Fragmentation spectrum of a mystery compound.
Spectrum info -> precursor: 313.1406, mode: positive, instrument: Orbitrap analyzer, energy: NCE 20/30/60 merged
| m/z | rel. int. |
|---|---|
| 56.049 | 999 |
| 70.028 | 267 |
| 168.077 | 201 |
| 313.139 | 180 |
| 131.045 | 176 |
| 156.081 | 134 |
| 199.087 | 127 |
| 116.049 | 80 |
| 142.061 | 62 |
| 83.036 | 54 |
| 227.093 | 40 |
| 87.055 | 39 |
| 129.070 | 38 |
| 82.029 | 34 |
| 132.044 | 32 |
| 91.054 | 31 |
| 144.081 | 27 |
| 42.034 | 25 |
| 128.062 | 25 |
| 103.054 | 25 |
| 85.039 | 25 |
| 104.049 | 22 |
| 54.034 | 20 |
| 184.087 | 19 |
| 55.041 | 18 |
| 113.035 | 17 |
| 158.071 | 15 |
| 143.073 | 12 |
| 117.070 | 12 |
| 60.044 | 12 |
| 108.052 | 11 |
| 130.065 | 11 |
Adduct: [M+H]+. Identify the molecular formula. C15H16N6O2. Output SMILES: O=C1NCCN1C(=O)N1CC(n2cc(-c3ccccc3)nn2)C1.
